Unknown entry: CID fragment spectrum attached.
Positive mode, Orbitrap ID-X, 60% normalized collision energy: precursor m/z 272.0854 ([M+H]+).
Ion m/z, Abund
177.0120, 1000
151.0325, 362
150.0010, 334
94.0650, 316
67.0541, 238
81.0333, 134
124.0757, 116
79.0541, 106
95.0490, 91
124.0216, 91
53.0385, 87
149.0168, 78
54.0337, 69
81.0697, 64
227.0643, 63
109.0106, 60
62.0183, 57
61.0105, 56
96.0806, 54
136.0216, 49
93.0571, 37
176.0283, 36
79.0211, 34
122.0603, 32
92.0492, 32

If [M+H]+ is correct, the neutral compound is 272.0854 - 1.0073 = 271.0781 Da.
Searched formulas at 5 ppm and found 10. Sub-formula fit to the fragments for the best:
C6H15ClFN7S -0.4 ppm, 83%
C8H12F3N3O4 +0.5 ppm, 79%
C14H13N3OS +0.7 ppm, 100%
C13H15ClFNO2 +2.2 ppm, 80%
C11H14FN3O2S -3.5 ppm, 100%
Rather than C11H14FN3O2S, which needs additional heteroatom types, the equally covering C14H13N3OS is selected (+0.7 ppm, RDBE 10).
The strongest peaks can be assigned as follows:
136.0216 C7H6NS+, loss of C7H8N2O
122.0603 C7H8NO+, loss of C7H6N2S
53.0385 C4H5+, loss of C10H9N3OS
Structure: O=c1c2c([nH]n1-c1nc3ccccc3s1)CCCC2 (C14H13N3OS).
Class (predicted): Organoheterocyclic compounds / Benzothiazoles
